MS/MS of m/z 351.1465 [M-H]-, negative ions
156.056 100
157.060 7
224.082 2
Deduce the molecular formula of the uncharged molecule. C19H20N4O3. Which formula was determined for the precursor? C19H19N4O3-. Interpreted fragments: 156.056 C9H6N3-. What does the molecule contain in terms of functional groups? amide; benzene ring; indole; pyrrolidine. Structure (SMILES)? O=C(C1CCC(c2nc(-c3cc4ccccc4[nH]3)no2)O1)N1CCCC1. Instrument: Bruker timsTOF Pro 2. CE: 20 eV. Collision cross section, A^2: 182.8.
